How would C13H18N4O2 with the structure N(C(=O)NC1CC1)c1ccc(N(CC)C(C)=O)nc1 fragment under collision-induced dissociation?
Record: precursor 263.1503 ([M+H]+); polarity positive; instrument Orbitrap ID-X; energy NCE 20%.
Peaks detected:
High at m/z 206.0922 263.1500.
Mid at m/z 58.0650 70.0650 164.0817 221.1396.
Low at m/z 42.0338.
